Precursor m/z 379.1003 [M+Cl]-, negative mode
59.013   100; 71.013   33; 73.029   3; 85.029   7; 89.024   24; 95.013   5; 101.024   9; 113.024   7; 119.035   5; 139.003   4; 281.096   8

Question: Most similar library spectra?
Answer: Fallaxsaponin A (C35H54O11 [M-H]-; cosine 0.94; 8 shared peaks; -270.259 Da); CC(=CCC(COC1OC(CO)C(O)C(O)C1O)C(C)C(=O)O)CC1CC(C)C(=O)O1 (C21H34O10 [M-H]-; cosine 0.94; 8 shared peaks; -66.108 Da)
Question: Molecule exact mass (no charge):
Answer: 344.1319
Question: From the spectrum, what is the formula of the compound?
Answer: C12H24O11
Question: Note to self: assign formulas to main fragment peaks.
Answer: 101.024 C4H5O3-; 89.024 C3H5O3-; 85.029 C4H5O2-; 71.013 C3H3O2-; 59.013 C2H3O2-
Question: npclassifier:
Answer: Carbohydrates / Saccharides
Question: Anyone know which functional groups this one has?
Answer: alcohol, glycoside
Question: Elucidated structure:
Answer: OCC(O)C(O)C(OC1OC(CO)C(O)C(O)C1O)C(O)CO
Question: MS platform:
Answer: Orbitrap ID-X
Question: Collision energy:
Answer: 60% (normalized)
